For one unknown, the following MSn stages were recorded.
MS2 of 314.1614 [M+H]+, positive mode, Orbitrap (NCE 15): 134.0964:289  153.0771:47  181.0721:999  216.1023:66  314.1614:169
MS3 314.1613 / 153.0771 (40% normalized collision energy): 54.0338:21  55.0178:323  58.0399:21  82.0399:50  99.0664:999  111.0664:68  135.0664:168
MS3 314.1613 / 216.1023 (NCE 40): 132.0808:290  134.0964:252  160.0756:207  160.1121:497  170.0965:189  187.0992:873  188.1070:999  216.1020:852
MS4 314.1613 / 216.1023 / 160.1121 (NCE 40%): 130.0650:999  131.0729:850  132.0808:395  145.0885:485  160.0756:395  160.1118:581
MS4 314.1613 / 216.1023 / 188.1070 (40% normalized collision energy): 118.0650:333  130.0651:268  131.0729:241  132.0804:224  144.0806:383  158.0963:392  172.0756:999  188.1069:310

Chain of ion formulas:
C16H20N5O2+, minus C10H11NO gives C6H9N4O+
C16H20N5O2+, minus C3H6N4 gives C13H14NO2+, minus C2O2 gives C11H14N+
C16H20N5O2+, minus C3H6N4 gives C13H14NO2+, minus CO gives C12H14NO+
1. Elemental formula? C16H19N5O2
2. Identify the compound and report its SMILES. CCc1ccccc1N1CC(C(=O)Nc2n[nH]c(C)n2)CC1=O
